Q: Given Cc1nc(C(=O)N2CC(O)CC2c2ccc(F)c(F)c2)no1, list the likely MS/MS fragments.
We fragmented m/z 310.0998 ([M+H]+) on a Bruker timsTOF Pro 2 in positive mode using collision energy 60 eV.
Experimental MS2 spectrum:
- >30%: 164.043	133.045	145.045	127.035	101.039	163.036	151.035
- 5-30%: 180.062
